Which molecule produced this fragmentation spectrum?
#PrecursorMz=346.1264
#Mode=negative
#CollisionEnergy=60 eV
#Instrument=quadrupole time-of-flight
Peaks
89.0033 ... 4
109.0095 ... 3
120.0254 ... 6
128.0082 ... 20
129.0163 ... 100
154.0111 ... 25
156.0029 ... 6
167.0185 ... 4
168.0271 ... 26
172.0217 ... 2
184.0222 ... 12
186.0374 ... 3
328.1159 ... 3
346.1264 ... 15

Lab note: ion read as [M-H]-, so M = 346.1264 + 1.0073 = 347.1337 Da.
Of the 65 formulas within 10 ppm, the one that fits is C19H19F2NO3 (+1.1 ppm, RDBE 10).
Can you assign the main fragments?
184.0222 C8H4F2NO2-, loss of C11H14O
168.0271 C8H4F2NO-, loss of C11H14O2
167.0185 C8H3F2NO-, loss of C11H15O2
156.0029 C7H2F2O2-, loss of C12H16NO
154.0111 C7H2F2NO-, loss of C12H16O2
129.0163 C6H3F2O-, loss of C13H15NO2
128.0082 C6H2F2O-, loss of C13H16NO2
120.0254 C7H3FN-, loss of C12H15FO3
89.0033 C6HO-, loss of C13H17F2NO2
Conclusion: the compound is c1(F)cc(C(=O)NCC2(O)C3C4CC5C6C4CC3C6C52)cc(F)c1O, formula C19H19F2NO3.
